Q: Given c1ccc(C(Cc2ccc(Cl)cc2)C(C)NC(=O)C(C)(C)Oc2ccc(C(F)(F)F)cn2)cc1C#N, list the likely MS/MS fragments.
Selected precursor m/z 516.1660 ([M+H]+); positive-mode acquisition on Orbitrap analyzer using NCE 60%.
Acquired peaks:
{"ions": [[58.0649,23,"C3H8N+"],[69.0332,8,"C4H5O+"],[86.0598,23,"C4H8NO+"],[103.0540,4,"C8H7+"],[125.0151,100,"C7H6Cl+"],[130.0650,30,"C9H8N+"],[139.0309,5,"C8H8Cl+"],[164.0319,32,"C6H5F3NO+"],[204.0636,5,"C9H9F3NO+"],[226.0427,3]]}
